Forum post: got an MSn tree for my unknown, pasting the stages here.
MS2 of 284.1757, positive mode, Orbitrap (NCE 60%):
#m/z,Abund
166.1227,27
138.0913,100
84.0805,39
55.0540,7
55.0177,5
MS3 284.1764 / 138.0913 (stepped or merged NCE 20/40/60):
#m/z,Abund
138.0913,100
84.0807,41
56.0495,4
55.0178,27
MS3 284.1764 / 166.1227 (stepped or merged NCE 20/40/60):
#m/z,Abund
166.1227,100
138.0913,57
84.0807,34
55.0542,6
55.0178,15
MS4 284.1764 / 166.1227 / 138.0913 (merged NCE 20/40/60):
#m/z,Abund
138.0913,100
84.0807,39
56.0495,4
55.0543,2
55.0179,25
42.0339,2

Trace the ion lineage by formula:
C17H22N3O+, minus C9H10N2 gives C8H12NO+
C17H22N3O+, minus C7H6N2 gives C10H16NO+, minus C2H4 gives C8H12NO+
- So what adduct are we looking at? [M+H]+
- Formula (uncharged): C17H21N3O
- Connectivity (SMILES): C(=O)(C1CCC1)N1CCCC1Cn1cnc2ccccc21
